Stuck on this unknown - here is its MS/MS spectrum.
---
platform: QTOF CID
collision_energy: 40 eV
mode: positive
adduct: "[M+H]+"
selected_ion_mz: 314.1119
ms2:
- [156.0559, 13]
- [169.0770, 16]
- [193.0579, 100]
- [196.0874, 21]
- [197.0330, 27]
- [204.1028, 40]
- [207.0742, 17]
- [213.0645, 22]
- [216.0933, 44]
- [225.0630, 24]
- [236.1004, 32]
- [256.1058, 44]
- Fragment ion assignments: 256.1058 C12H13F3N3+, 225.0630 C11H8F3N2+, 216.0933 C12H11FN3+, 204.1028 C12H14NO2+, 197.0330 C9H4F3N2+
- Which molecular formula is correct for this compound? C14H14F3N3O2
- What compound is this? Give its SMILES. N#Cc1cc(N2CCN(C(=O)CO)CC2)ccc1C(F)(F)F
- Exam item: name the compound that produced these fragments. 5-[4-(2-hydroxyacetyl)piperazin-1-yl]-2-(trifluoromethyl)benzonitrile
